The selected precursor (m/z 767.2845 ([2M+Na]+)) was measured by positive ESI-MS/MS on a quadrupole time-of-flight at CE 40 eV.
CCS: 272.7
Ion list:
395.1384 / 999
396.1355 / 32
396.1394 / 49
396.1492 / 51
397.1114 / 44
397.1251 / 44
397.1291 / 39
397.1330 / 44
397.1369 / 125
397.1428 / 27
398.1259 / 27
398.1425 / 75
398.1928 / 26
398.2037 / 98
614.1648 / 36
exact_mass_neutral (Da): 372.1465. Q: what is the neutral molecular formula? C18H21ClN6O. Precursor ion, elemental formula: C36H42Cl2N12NaO2+.
